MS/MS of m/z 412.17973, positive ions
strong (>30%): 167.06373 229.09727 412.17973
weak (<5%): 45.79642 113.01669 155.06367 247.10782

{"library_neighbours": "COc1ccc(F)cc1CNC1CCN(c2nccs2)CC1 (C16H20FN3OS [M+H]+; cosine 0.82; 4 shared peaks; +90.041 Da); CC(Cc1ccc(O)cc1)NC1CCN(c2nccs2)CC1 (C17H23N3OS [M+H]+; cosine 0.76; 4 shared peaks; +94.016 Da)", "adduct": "[M+H]+", "formula": "C21H25N5O2S", "fragments": "229.09727 C13H13N2O2+, 167.06373 C8H11N2S+, 113.01669 C4H5N2S+", "rdbe": "12", "groups": "amide, benzene ring, piperidine, pyrazole, thiazole", "smiles": "CCCOc1cn(-c2ccccc2)nc1C(=O)NC1CCN(c2nccs2)CC1", "name": "1-phenyl-4-propoxy-N-[1-(1,3-thiazol-2-yl)piperidin-4-yl]-1H-pyrazole-3-carboxamide", "instrument": "Orbitrap ID-X", "collision_energy": "NCE 20%"}
